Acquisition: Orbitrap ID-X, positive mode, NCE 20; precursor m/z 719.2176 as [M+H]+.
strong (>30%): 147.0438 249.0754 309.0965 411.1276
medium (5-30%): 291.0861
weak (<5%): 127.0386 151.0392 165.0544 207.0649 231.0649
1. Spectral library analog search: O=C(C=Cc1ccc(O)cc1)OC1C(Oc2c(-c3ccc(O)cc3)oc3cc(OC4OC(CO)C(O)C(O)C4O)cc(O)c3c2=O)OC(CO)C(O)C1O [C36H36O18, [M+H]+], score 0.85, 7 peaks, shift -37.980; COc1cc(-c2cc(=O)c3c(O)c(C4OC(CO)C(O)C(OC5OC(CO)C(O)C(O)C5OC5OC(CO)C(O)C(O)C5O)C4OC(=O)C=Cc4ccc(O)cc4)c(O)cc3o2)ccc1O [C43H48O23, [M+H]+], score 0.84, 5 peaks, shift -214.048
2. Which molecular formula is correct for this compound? C34H38O17
3. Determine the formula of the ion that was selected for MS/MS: C34H39O17+
4. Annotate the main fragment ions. 411.1276 C19H23O10+; 309.0965 C15H17O7+; 291.0861 C15H15O6+; 249.0754 C13H13O5+; 147.0438 C9H7O2+
5. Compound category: Organooxygen compounds
6. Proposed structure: OC1C(CO)OC(Oc2cc(C)c(-c3cc(OC)cc(=O)o3)c(OC3OC(CO)C(O)C(O)C3OC(=O)C=Cc3ccc(O)cc3)c2)C(O)C1O
7. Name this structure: Aloenin B
